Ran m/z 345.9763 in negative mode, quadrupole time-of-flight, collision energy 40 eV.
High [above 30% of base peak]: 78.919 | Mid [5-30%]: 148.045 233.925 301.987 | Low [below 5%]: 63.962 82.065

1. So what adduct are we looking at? [M-H]-
2. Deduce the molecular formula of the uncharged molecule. C12H14BrNO4S
3. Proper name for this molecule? 3-bromo-4-(cyclopentylsulfamoyl)benzoic acid
4. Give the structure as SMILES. O=C(O)c1ccc(S(=O)(=O)NC2CCCC2)c(Br)c1
